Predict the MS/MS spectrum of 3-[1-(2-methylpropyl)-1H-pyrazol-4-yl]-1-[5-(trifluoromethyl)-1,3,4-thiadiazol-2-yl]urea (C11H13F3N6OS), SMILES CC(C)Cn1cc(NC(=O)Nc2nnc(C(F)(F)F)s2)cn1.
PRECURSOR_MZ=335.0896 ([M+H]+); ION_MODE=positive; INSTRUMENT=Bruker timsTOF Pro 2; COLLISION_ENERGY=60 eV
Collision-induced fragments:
mz,intensity,formula
82.041,10,
84.057,15,C3H6N3+
85.971,5,
91.011,3,
110.036,100,C4H4N3O+
111.017,3,
149.994,3,
170.000,10,C3H3F3N3S+
195.979,6,C4HF3N3OS+
CCS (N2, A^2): 177.7
